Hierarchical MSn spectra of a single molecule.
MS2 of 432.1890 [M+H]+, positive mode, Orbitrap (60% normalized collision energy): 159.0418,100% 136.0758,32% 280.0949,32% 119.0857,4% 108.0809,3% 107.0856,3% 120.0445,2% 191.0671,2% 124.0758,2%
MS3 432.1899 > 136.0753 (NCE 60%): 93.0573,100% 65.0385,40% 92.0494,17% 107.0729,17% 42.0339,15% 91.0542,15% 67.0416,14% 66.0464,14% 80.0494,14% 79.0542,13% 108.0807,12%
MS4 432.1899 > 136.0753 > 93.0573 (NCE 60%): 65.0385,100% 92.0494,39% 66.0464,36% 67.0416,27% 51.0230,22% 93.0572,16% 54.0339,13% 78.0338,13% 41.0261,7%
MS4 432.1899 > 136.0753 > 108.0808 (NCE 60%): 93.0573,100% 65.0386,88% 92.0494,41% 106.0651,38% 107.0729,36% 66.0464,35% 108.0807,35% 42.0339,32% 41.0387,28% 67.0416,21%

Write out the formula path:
C23H25F3N3O2+ -(C15H15F3N2O)-> C8H10NO+ -(C2H3O)-> C6H7N+
C23H25F3N3O2+ -(C15H15F3N2O)-> C8H10NO+ -(CO)-> C7H10N+
formula	C23H24F3N3O2
smiles	Cc1cc(C)c(CNC(=O)c2c(C)cn(Cc3ccc(C(F)(F)F)cc3)c2C)c(=O)[nH]1
name	DM-01
